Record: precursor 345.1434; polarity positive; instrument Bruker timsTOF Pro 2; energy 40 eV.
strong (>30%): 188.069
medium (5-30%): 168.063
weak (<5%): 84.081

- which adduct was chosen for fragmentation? [M+H]+
- Possible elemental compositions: C19H21FN2OS (+0.8 ppm), C16H19F3N2O3 (+3.9 ppm), C13H24Cl2F2N4 (+4.4 ppm), C19H16N6O (-7.1 ppm), C13H20N4O7 (+8.5 ppm); 71 CHNOPSFCl formulas within 10 ppm
- Identify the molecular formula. C16H19F3N2O3
- What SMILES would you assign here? c1ccc(C(C)(C)C(=O)N2CCCC(C(=O)O)C2)nc1C(F)(F)F
- Proposed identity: 1-{2-methyl-2-[6-(trifluoromethyl)pyridin-2-yl]propanoyl}piperidine-3-carboxylic acid
